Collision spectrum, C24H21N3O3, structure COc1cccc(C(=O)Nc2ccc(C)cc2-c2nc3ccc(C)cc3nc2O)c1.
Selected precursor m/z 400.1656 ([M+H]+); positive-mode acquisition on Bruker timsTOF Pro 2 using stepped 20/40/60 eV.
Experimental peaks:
400.1645 ... 7; 135.0445 ... 100; 107.0493 ... 8; 92.0257 ... 4; 77.0386 ... 11
Collision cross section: 200.2
